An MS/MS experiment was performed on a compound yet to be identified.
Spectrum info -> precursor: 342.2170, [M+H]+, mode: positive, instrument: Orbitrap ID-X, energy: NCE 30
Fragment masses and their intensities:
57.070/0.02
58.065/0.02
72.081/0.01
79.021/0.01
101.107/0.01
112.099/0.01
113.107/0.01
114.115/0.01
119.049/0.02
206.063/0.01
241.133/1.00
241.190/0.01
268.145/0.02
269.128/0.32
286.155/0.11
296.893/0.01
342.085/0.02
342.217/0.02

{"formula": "C20H27N3O2", "smiles": "Cc1cc2c(cc1C)N(CC(=O)NC(C)(C)C)C(=O)C1CCCC1=N2"}
